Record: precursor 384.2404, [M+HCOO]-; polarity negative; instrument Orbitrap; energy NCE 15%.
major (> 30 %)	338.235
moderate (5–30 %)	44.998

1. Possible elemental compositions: C20H29N5 (-0.3 ppm), C12H33N7O2S (+1.6 ppm), C19H33NO4 (+3.7 ppm), C17H30FN5O (-3.7 ppm), C17H35F2NOS (+4.3 ppm); 6 CHNOPSFCl formulas within 5 ppm
2. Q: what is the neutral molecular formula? C20H29N5
3. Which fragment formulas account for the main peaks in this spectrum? 338.235 C20H28N5-
4. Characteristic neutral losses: CH2O2 (formic acid from the adduct) to 338.235
5. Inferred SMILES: C(NCc1ccnc(N2CCCC2)c1)(c1ncc[nH]1)C1CCCCC1
